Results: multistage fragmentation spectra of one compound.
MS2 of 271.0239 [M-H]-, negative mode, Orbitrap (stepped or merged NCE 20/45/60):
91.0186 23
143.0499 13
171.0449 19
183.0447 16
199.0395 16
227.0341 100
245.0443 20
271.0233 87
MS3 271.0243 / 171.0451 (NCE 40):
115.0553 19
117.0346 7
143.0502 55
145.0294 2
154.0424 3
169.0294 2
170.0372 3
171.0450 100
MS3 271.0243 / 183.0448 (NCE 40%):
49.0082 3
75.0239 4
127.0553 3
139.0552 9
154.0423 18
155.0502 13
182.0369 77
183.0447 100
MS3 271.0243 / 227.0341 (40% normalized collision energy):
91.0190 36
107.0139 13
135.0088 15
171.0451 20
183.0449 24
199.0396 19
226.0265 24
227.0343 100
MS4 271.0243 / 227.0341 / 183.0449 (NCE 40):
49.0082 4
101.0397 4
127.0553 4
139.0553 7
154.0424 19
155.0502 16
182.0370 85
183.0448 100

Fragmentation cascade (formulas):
C14H7O6-, minus C2O4 gives C12H7O2-
C14H7O6-, minus CO2 gives C13H7O4-, minus CO2 gives C12H7O2-
So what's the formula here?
C14H8O6
Compound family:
Organoheterocyclic compounds > Benzopyrans > 1-benzopyrans
Which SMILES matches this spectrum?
O=C(O)c1cc(O)c2c(=O)c3cc(O)ccc3oc2c1
